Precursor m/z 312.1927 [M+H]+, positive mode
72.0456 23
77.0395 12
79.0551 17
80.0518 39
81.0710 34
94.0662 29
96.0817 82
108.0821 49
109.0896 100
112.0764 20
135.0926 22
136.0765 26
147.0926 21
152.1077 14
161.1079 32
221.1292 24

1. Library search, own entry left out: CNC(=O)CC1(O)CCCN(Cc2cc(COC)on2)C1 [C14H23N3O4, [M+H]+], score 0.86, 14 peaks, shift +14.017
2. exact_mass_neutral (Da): 311.1845
3. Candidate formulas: C18H24F3N (-2.1 ppm), C15H25N3O4 (+2.9 ppm), C15H25F4NO (-5.8 ppm); 20 CHNOPSFCl formulas within 10 ppm
4. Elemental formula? C15H25N3O4
5. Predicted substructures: amide, alcohol, methoxy, tertiary amine, piperidine
6. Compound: 2-(3-hydroxy-1-{[5-(methoxymethyl)-1,2-oxazol-3-yl]methyl}piperidin-3-yl)-N,N-dimethylacetamide
7. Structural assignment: COCc1cc(CN2CCCC(O)(CC(=O)N(C)C)C2)no1
8. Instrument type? Bruker timsTOF Pro 2
9. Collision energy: 60 eV
10. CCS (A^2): 176.5
